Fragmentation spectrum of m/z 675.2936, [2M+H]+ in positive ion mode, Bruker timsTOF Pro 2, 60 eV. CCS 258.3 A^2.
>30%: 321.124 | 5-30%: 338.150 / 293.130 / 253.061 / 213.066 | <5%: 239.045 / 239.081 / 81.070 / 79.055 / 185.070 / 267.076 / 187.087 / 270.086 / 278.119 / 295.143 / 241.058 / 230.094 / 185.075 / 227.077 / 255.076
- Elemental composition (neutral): C19H19N3O3
- Assign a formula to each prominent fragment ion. 338.150 C19H20N3O3+, 321.124 C19H17N2O3+, 293.130 C18H17N2O2+, 253.061 C14H9N2O3+, 213.066 C12H9N2O2+
- Tentative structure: NC(=O)c1cccc(Oc2ccc(NC(=O)C3CC3C3CC3)cn2)c1
